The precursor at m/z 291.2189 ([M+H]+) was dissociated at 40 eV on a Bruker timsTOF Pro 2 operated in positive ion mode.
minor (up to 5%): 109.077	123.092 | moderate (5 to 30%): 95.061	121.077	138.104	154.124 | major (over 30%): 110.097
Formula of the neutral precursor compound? C16H26N4O. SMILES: CC(CC(=O)N1CCCc2n[nH]cc2C1)C1CCCNC1.
